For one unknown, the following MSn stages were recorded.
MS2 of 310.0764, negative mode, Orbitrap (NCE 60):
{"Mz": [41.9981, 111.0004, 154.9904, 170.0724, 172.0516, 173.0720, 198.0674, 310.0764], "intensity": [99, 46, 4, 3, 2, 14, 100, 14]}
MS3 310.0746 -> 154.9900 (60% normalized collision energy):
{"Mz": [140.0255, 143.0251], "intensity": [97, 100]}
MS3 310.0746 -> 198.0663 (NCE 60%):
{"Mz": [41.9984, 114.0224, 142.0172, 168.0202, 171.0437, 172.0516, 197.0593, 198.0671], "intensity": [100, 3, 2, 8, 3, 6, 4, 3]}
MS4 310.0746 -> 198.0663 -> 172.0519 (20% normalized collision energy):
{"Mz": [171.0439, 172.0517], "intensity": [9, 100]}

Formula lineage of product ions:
C17H13ClN3O- -(C6H5Cl)-> C11H8N3O- -(C2H2)-> C9H6N3O-
{"adduct": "[M-H]-", "formula": "C17H14ClN3O", "smiles": "Cc1nc2ccc(NC(=O)c3ccc(Cl)cc3)cc2nc1C"}
